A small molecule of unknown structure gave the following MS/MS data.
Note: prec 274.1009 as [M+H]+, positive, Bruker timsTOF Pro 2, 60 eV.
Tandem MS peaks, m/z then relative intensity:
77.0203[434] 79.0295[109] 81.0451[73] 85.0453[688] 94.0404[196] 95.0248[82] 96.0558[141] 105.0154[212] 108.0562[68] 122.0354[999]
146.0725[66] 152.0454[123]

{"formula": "C11H13F2N3O3", "groups": "carboxylic acid, amide, pyrazole", "name": "2-{3-[1-(difluoromethyl)cyclobutaneamido]-1H-pyrazol-1-yl}acetic acid", "smiles": "C(F)(F)C1(C(=O)Nc2ccn(CC(=O)O)n2)CCC1"}
